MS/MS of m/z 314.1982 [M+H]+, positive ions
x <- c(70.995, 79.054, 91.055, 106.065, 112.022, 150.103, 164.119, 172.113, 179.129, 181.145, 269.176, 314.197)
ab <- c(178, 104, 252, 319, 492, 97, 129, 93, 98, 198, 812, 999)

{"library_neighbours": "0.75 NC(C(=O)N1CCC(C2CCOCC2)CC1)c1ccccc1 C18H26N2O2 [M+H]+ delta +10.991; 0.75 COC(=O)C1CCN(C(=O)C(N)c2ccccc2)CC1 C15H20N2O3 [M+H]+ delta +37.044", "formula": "C17H23N5O", "fragments": "269.176 C16H21N4+; 181.145 C9H17N4+; 179.129 C9H15N4+; 164.119 C9H14N3+; 150.103 C8H12N3+; 106.065 C7H8N+; 91.055 C7H7+; 79.054 C6H7+", "groups": "amide, tertiary amine, benzene ring, piperidine", "smiles": "CCc1nc(C2CCN(C(C(N)=O)c3ccccc3)CC2)n[nH]1", "instrument": "Bruker timsTOF Pro 2", "collision_energy": "stepped 20/40/60 eV", "ccs": "173.4"}
